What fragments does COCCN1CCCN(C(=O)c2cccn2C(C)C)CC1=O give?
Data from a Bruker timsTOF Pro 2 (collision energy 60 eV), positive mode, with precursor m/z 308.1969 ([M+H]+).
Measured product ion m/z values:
66.034 6; 94.029 100; 136.076 10
